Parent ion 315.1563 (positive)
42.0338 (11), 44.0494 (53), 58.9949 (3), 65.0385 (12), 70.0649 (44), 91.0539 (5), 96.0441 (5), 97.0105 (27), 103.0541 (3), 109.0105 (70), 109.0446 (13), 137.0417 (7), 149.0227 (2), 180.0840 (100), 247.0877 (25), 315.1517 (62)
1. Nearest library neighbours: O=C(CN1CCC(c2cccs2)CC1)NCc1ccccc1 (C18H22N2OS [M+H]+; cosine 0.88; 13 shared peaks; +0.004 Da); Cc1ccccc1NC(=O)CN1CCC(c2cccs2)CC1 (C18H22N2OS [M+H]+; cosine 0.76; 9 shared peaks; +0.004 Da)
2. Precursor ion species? [M+H]+
3. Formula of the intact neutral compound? C15H18N6O2
4. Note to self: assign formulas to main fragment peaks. 70.0649 C4H8N+; 44.0494 C2H6N+; 42.0338 C2H4N+
5. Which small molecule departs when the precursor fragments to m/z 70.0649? C11H11N5O2
6. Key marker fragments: 70.0649 = pyrrolinium (proline/pyrrolidine immonium)
7. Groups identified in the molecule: amide, pyrrolidine, pyrimidine
8. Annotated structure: O=C(COc1ncccn1)NCc1nccc(N2CCCC2)n1
9. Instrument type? Orbitrap ID-X, MSn scans merged into one pseudo-MS2
10. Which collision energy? NCE 20/30/40/60 merged
